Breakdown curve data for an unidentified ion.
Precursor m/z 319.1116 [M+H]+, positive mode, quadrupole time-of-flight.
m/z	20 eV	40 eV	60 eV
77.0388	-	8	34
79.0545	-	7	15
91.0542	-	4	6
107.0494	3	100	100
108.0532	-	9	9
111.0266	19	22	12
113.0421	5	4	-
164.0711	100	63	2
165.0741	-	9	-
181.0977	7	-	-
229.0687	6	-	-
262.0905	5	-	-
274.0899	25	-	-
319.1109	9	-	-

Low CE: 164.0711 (C9H10NO2+) most intense. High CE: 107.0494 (C7H7O+) most intense.
{"fragments": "274.0899 C15H16NO2S+; 164.0711 C9H10NO2+; 111.0266 C6H7S+; 107.0494 C7H7O+; 79.0545 C6H7+; 77.0388 C6H5+", "formula": "C16H18N2O3S", "smiles": "CC(C(=O)NCc1cccc(OCC(N)=O)c1)c1cccs1"}
